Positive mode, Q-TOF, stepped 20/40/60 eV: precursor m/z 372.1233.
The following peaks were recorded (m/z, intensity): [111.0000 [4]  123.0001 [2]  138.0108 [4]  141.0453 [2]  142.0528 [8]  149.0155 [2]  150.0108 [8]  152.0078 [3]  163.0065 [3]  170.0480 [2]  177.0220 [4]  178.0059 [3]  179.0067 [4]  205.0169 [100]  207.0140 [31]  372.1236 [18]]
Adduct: [M+H]+
Formula: C18H18ClN5O2
Smiles: O=C(c1cnn(-c2ccc(Cl)cc2)c1)N1CCN(Cc2ccon2)CC1
